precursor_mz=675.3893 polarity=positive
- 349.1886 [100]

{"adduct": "[2M+Na]+", "formula": "C20H26N2O2", "fragments": "349.1886 C20H26N2NaO2+", "instrument": "Bruker timsTOF Pro 2", "collision_energy": "40 eV", "ccs": "264.2"}
